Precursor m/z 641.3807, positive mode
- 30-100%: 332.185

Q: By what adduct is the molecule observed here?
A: [2M+Na]+
Q: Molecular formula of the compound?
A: C18H23N5
Q: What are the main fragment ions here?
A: 332.185 C18H23N5Na+
Q: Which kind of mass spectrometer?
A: Bruker timsTOF Pro 2
Q: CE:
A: 20/40/60 eV combined
Q: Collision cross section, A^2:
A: 247.4
